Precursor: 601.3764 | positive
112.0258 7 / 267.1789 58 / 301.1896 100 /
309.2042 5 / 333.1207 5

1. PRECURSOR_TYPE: [2M+H]+
2. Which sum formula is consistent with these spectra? C18H24N2O2
3. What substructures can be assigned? amide; lactam; benzene ring
4. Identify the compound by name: N-[(1-methylcyclobutyl)methyl]-3-[(2-oxopyrrolidin-1-yl)methyl]benzamide
5. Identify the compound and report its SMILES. CC1(CNC(=O)c2cccc(CN3CCCC3=O)c2)CCC1
6. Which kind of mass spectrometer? Bruker timsTOF Pro 2
7. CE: 40 eV
8. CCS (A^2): 237.5
